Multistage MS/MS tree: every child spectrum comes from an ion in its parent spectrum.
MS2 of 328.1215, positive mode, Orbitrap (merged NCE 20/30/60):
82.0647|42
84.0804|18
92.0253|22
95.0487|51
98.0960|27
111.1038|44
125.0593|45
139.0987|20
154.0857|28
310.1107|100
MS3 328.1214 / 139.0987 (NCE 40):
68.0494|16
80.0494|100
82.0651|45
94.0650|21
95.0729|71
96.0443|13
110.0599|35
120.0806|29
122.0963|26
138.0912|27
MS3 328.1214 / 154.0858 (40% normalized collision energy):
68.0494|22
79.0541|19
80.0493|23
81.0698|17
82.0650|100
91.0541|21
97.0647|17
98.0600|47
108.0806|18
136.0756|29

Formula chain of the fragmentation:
C15H22NO5S+, minus C7H9O4S gives C8H13NO+
C15H22NO5S+, minus C7H10O3S gives C8H12NO2+
adduct	[M+H]+
formula	C15H21NO5S
smiles	C(=O)(O)CCC1CCN(S(=O)(=O)c2cccc(OC)c2)CC1
